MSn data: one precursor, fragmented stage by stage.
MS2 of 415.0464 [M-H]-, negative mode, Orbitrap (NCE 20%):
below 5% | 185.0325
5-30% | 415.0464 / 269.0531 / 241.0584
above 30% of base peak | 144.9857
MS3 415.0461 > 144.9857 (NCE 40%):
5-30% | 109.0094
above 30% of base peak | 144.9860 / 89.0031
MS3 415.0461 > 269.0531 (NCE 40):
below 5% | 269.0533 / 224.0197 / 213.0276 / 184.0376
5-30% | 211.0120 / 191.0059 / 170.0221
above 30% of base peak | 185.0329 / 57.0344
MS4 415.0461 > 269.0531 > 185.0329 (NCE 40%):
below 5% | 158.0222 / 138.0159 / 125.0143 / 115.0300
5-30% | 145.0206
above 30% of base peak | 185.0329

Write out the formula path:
C18H12ClF4N2O3- -(C12H9F3N2O2)-> C6H3ClFO-
FORMULA: C18H13ClF4N2O3
SMILES: CC(O)(COc1ccc(Cl)c(F)c1)C(=O)Nc1ccc(C#N)c(C(F)(F)F)c1
NAME: S-23
